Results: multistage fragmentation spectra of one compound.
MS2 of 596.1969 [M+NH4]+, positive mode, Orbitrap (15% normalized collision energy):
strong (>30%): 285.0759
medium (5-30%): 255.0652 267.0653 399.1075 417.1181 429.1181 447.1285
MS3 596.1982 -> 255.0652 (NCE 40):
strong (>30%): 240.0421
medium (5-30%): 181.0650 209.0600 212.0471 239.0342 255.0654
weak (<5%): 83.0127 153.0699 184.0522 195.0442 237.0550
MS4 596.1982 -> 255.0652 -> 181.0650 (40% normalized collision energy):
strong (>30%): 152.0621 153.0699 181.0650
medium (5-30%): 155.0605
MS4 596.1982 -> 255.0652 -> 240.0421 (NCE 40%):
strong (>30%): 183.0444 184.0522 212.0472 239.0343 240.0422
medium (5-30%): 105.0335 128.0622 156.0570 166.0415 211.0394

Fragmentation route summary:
C27H34NO14+ -(C12H23NO10)-> C15H11O4+ -(CH3)-> C14H8O4+
{"formula": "C27H30O14", "class": "Anthraquinones", "smiles": "COc1c(CO)c(OC2OC(COC3OCC(O)C(O)C3O)C(O)C(O)C2O)cc2c1C(=O)c1ccccc1C2=O", "name": "damnacanthol-3-O-beta-primeveroside", "main_family": "Rubiaceae"}
